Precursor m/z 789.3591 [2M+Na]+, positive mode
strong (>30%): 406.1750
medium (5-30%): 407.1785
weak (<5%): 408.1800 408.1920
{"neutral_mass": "383.1845", "formula": "C21H25N3O4", "precursor_ion": "C42H50N6NaO8+", "instrument": "Bruker timsTOF Pro 2", "collision_energy": "40 eV", "ccs": "283.9"}
